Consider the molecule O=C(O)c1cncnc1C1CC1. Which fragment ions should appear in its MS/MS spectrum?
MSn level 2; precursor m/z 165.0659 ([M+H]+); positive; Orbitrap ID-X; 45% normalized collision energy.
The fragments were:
strong (>30%): 65.0383 92.0492 119.0602 [C7H7N2+] 147.0553 [C8H7N2O+]
medium (5-30%): 67.0539 94.0649 120.0443 165.0659 [C8H9N2O2+]
